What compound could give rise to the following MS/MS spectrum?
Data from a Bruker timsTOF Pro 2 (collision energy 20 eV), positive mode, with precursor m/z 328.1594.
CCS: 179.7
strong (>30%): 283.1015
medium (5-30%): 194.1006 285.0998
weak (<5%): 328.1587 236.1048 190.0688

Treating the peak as [M+H]+ leaves a neutral of 328.1594 - 1.0073 = 327.1521 Da.
Accurate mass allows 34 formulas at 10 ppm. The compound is C17H21N5S (+1.1 ppm, 10 rings plus double bonds).
Formulas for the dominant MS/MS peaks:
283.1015 C15H15N4S+, loss of dimethylamine or ethylamine (C2H7N)
194.1006 C11H16NS+, loss of C6H6N4
Pieces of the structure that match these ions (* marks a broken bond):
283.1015 *C(CNc1ccnc2ccnn12)c1ccc(SC)cc1
194.1006 *CC(c1ccc(SC)cc1)N(C)C
What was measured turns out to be CSc1ccc(C(CNc2ccnc3ccnn23)N(C)C)cc1, i.e. C17H21N5S.
